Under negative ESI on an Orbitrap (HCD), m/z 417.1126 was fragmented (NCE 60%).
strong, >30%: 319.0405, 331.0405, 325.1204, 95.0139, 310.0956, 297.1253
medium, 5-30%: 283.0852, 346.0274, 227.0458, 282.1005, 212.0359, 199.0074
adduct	[M-H]-
formula	C20H22N2O6S
fragments	346.0274 C15H10N2O6S-; 331.0405 C15H11N2O5S-; 319.0405 C14H11N2O5S-; 199.0074 C8H7O4S-
smiles	O=C1CCCCN1c1ccc(NS(=O)(=O)c2ccc3c(c2)OCCO3)cc1OC
